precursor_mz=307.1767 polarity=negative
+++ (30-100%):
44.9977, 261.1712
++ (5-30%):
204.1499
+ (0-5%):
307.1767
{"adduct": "[M+HCOO]-", "formula": "C14H22N4O", "precursor_ion": "C15H23N4O3-", "fragments": "261.1712 C14H21N4O-; 204.1499 C12H18N3-", "smiles": "CNC(=O)Nc1cnc(N2CCCCC2C)c(C)c1", "instrument": "Orbitrap ID-X", "collision_energy": "15% (normalized)"}
